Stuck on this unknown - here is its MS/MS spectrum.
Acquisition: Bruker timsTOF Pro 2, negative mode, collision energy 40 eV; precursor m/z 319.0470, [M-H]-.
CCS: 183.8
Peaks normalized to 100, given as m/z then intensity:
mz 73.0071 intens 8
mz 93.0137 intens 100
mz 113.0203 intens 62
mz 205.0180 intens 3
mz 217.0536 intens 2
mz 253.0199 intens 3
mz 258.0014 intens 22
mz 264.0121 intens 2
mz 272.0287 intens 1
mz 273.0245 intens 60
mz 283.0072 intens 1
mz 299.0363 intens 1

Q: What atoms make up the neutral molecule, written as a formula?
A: C14H10F2N4OS
Q: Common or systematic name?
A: 2,4-difluoro-N-[1-methyl-3-(thiophen-2-yl)-1H-1,2,4-triazol-5-yl]benzamide
Q: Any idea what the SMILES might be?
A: Cn1nc(-c2cccs2)nc1NC(=O)c1ccc(F)cc1F
